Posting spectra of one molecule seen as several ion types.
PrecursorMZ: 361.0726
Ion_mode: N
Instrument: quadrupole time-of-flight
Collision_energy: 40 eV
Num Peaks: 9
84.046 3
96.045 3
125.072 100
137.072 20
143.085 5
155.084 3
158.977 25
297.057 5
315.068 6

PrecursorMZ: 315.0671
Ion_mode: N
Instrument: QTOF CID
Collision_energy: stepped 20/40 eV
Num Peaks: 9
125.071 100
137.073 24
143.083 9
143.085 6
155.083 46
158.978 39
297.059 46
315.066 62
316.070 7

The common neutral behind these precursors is 316.0744 from 361.0726 as [M+HCOO]-; 316.0744 from 315.0671 as [M-H]-.
{"formula": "C14H18Cl2N2O2", "fragments": "from the [M+HCOO]- precursor, 315.068 C14H17Cl2N2O2-; 297.057 C14H15Cl2N2O-; 158.977 C7H5Cl2-; 137.072 C7H9N2O-; 125.072 C6H9N2O-", "smiles": "NC(=O)CCCNC(=O)CCCc1ccc(Cl)c(Cl)c1"}
